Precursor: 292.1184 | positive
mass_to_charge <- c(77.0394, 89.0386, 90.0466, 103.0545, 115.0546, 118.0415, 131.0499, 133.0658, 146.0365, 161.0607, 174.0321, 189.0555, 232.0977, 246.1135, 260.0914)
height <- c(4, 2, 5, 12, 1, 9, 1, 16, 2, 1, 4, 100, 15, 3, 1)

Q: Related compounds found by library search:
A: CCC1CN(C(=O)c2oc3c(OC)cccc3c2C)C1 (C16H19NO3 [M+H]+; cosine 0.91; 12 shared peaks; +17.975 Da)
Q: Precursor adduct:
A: [M+H]+
Q: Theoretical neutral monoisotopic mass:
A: 291.1107
Q: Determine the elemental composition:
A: C15H17NO5
Q: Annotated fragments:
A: 232.0977 C13H14NO3+; 189.0555 C11H9O3+; 133.0658 C9H9O+; 118.0415 C8H6O+; 103.0545 C8H7+
Q: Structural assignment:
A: COC(=O)C(C)NC(=O)c1oc2c(OC)cccc2c1C
Q: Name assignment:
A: methyl (2S)-2-[(7-methoxy-3-methyl-1-benzofuran-2-yl)formamido]propanoate
Q: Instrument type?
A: Bruker timsTOF Pro 2
Q: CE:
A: stepped 20/40/60 eV
Q: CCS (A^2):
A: 167.0
